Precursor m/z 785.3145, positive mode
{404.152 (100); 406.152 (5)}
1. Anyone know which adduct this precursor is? [2M+Na]+
2. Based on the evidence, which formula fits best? C20H23N5OS
3. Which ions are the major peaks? 404.152 C20H23N5NaOS+
4. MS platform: Bruker timsTOF Pro 2
5. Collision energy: 20 eV
6. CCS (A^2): 269.2
